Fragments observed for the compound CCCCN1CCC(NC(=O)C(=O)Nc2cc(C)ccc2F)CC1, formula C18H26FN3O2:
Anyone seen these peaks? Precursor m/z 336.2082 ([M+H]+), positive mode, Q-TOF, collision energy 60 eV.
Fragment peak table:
DOMINANT [30-100%]	84.082 [C5H10N+], 98.098 [C6H12N+], 140.145 [C9H18N+]
INTERMEDIATE [5-30%]	70.066 [C4H8N+], 96.082 [C6H10N+], 111.105 [C7H13N+], 112.113 [C7H14N+], 124.057 [C7H7FN+], 138.129 [C9H16N+], 183.150 [C10H19N2O+]
MINOR [0-5%]	77.040, 82.066 [C5H8N+], 83.074 [C5H9N+], 86.098 [C5H12N+], 97.046 [C6H6F+], 106.066, 110.098 [C7H12N+], 111.048 [C6H6FN+], 126.073 [C7H9FN+], 127.087 [C6H11N2O+]
CCS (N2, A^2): 188.2
